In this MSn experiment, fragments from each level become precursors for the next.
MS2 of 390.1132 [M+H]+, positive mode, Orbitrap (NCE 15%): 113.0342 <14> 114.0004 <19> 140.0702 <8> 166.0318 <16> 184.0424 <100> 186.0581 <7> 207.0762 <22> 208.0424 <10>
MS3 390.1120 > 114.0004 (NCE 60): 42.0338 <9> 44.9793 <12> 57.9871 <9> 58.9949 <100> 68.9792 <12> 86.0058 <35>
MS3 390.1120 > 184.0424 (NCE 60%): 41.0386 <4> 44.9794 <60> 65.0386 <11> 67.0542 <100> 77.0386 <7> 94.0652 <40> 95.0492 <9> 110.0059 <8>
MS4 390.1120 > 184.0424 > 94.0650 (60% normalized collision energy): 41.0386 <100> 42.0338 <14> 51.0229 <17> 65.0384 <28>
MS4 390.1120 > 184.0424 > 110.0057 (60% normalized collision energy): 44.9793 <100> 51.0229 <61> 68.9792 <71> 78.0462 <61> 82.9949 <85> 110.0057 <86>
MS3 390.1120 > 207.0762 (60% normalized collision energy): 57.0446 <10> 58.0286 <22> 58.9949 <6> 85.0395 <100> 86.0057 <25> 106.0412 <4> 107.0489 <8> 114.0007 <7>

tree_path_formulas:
C18H20N3O5S+ -(C14H16N2O4)-> C4H4NOS+
C18H20N3O5S+ -(C10H10N2O3)-> C8H10NO2S+ -(C2H2O2S)-> C6H8N+
C18H20N3O5S+ -(C8H9NO2S)-> C10H11N2O3+
1. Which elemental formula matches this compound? C18H19N3O5S
2. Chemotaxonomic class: Organoheterocyclic compounds > Lactams > Beta lactams
3. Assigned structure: CC=CC1=C(C(=O)O)N2C(=O)C(NC(=O)C(N)c3ccc(O)cc3)C2SC1
4. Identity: Cefprozil
